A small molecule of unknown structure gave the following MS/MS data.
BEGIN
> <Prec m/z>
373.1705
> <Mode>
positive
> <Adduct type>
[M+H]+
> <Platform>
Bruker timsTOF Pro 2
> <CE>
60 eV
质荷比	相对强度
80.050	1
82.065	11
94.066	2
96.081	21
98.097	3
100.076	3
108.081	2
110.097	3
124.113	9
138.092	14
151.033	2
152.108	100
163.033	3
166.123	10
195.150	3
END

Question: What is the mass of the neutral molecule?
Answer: 372.1620
Question: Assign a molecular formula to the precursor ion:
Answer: C19H25N4O2S+
Question: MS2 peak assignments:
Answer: 166.123 C10H16NO+; 163.033 C8H7N2S+; 152.108 C9H14NO+; 138.092 C8H12NO+; 124.113 C8H14N+; 98.097 C6H12N+; 96.081 C6H10N+; 82.065 C5H8N+
Question: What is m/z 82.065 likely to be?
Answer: C5H8N+
Question: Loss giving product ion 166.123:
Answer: C9H9N3OS
Question: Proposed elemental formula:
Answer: C19H24N4O2S
Question: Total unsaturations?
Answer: 10
Question: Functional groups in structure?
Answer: amide, lactam, tertiary amine, benzene ring, piperidine, thiazole
Question: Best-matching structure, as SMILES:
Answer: O=C(CN1CCC(N2CCCCC2=O)CC1)Nc1nc2ccccc2s1
Question: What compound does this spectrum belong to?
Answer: N-(1,3-benzothiazol-2-yl)-2-{2-oxo-[1,4'-bipiperidin]-1'-yl}acetamide
